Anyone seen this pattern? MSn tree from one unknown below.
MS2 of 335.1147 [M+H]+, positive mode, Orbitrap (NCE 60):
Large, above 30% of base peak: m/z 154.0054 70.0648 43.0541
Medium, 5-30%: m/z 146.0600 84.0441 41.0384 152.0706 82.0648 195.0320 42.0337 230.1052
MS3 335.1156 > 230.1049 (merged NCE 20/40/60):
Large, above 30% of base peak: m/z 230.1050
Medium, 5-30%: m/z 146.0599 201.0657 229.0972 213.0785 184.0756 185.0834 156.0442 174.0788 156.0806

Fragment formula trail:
C17H20ClN2O3+ -(C4H6ClO)-> C13H14N2O2+
Formula	C17H19ClN2O3
Name	8-chloro-2-methyl-4-[4-methyl-2-(propan-2-yl)-1,3-oxazole-5-carbonyl]-3,4-dihydro-2H-1,4-benzoxazine
Smiles	Cc1nc(C(C)C)oc1C(=O)N1CC(C)Oc2c(Cl)cccc21
